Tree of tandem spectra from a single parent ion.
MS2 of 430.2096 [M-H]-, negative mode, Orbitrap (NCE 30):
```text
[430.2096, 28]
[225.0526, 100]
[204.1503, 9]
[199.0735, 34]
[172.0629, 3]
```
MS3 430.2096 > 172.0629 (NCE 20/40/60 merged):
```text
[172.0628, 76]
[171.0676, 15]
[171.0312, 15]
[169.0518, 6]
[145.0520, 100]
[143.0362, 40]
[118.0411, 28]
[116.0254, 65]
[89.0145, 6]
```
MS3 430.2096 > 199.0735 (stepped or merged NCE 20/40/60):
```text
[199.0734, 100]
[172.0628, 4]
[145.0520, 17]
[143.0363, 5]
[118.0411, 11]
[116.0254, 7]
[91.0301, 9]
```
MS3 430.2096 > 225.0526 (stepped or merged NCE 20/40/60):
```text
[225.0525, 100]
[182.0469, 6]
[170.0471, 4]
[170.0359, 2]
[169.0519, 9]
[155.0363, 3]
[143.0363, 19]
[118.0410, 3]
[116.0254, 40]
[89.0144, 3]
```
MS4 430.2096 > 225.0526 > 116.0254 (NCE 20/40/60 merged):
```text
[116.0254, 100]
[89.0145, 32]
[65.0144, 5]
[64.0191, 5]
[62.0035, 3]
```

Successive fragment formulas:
C22H24N9O- -(C13H17N3O)-> C9H7N6-
C22H24N9O- -(C12H19N3)-> C10H5N6O- -(C4H3N3O)-> C6H2N3-
Formula: C22H25N9O
Smiles: CN1CCN(Cc2ccc(NC(=O)c3[nH]ncc3Nc3ncnc4[nH]ccc34)cc2)CC1
